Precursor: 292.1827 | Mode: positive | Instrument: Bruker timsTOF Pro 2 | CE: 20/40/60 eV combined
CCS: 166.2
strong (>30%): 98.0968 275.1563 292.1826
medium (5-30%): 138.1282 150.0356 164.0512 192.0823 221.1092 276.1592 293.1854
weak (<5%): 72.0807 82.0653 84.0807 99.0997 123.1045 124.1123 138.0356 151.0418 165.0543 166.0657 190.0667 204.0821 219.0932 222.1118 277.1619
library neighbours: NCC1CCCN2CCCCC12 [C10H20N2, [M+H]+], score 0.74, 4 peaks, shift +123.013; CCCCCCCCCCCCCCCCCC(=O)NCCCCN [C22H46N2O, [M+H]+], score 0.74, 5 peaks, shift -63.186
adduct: [M+H]+
neutral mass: 291.1747
formula: C16H22FN3O
fragments: 275.1563 C16H20FN2O+; 221.1092 C12H14FN2O+; 192.0823 C11H11FNO+; 190.0667 C11H9FNO+; 164.0512 C9H7FNO+; 150.0356 C8H5FNO+; 138.1282 C9H16N+; 98.0968 C6H12N+
groups: primary amine, tertiary amine, benzene ring, piperidine, aryl fluoride
smiles: CC(C)(N)CN1CCCC(c2nc3ccc(F)cc3o2)C1
